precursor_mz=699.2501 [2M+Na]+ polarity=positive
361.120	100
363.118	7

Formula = C16H22N2O4S
Instrument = Bruker timsTOF Pro 2
Collision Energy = 60 eV
Ccs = 241.9
